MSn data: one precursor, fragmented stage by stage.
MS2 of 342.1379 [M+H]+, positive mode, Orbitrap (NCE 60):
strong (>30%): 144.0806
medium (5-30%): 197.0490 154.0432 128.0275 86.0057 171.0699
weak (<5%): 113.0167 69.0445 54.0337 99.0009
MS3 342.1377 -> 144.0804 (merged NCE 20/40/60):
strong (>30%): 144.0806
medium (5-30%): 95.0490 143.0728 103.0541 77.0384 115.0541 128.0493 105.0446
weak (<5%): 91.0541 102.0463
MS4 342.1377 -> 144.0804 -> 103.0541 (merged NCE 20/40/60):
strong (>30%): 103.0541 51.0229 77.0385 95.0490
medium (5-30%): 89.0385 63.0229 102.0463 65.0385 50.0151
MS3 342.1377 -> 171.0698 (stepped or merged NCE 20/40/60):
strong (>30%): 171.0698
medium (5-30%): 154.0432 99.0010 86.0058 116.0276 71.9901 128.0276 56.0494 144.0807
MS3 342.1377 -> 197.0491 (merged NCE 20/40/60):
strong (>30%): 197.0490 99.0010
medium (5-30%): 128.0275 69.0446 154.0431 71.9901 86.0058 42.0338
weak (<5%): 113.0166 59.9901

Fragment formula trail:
C17H20N5OS+ -(C7H10N4OS)-> C10H10N+ -(C2H3N)-> C8H7+
C17H20N5OS+ -(C11H9NO)-> C6H11N4S+
C17H20N5OS+ -(C10H11N)-> C7H9N4OS+
Formula	C17H19N5OS
Smiles	Cc1nnc(N2CC(NC(=O)Cc3cn(C)c4ccccc34)C2)s1
